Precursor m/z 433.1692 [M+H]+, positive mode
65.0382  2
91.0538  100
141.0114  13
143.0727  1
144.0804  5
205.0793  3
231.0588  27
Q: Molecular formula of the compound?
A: C24H24N4O2S
Q: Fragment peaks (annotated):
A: 231.0588 C12H11N2OS+, 205.0793 C11H13N2S+, 144.0804 C10H10N+, 141.0114 C5H5N2OS+, 91.0538 C7H7+
Q: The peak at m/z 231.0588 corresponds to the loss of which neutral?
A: C12H14N2O
Q: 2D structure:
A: CC(=O)N(Cc1ccccc1)c1nc(C)c(C(=O)NCCc2c[nH]c3ccccc23)s1
Q: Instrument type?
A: Orbitrap ID-X
Q: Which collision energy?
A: 60% (normalized)
